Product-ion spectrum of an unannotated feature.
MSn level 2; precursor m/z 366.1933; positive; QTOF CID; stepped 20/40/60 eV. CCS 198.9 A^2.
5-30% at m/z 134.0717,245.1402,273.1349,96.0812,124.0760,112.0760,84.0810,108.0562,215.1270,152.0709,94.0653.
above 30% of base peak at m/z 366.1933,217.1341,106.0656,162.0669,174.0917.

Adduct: [M+H]+
Neutral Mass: 365.1852
Precursor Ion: C20H24N5O2+
Fragments: 217.1341 C13H17N2O+; 174.0917 C11H12NO+; 162.0669 C8H8N3O+; 134.0717 C7H8N3+; 106.0656 C7H8N+
Formula: C20H23N5O2
Rdbe: 12
Groups: amide, tertiary amine, benzene ring, piperidine, pyrazole
Smiles: Cn1cc(-c2cc(CN3CCCC(C(=O)Nc4ccccc4)C3)on2)cn1
